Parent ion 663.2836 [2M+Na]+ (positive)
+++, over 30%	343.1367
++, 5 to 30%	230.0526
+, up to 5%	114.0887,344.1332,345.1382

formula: C13H19F3N4O2
smiles: c1cc(NC(=O)CC2COCCN2CC)nn1CC(F)(F)F
instrument: Bruker timsTOF Pro 2
collision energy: stepped 20/40/60 eV
ccs: 244.3
